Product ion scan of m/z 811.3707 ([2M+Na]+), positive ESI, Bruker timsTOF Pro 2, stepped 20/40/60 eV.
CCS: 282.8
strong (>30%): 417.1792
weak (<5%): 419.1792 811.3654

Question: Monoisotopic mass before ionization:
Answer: 394.1893
Question: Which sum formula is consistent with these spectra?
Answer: C23H26N2O4
Question: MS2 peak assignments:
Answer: 417.1792 C23H26N2NaO4+
